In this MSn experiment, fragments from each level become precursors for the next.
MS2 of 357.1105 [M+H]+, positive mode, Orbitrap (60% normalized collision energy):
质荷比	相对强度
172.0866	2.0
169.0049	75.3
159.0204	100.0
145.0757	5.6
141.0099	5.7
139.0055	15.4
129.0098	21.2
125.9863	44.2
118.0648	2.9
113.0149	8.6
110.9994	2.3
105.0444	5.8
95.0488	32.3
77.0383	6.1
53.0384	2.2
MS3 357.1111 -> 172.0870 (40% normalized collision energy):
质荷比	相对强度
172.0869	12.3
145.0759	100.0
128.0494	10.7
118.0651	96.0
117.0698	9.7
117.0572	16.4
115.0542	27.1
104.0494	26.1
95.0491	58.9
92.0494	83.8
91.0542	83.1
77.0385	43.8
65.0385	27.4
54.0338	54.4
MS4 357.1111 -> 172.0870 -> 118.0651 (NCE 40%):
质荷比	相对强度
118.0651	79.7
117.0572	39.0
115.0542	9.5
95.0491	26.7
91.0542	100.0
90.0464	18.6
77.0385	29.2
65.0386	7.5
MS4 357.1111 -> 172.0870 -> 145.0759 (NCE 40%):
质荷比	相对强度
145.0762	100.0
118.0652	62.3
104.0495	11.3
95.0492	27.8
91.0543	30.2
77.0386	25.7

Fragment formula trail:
C18H18ClN4O2+ -(C8H8ClNO2)-> C10H10N3+ -(C2H2N2)-> C8H8N+
C18H18ClN4O2+ -(C8H8ClNO2)-> C10H10N3+ -(CHN)-> C9H9N2+
Formula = C18H17ClN4O2
Smiles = Clc1cc(OC)cc(C(=O)NCCc2cnn(-c3ccccc3)n2)c1
